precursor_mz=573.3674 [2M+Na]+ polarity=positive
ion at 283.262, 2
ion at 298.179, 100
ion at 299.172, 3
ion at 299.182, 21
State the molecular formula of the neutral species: C17H25NO2. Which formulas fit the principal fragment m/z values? 298.179 C17H25NNaO2+. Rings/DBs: 6. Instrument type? Bruker timsTOF Pro 2. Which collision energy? 60 eV. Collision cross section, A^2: 254.3.
